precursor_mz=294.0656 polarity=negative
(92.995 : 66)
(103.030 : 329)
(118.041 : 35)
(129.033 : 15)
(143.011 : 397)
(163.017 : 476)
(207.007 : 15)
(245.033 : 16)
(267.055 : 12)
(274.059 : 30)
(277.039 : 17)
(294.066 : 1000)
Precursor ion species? [M-H]-. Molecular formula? C14H9F4N3. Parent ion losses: FH (hydrogen fluoride) to 274.059. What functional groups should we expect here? nitrile; benzene ring; pyridine; trifluoromethyl; aryl fluoride. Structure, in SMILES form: N#Cc1ccc(NCc2cc(F)cc(C(F)(F)F)c2)cn1. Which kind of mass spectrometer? Orbitrap ID-X. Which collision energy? merged NCE 20/30/60.
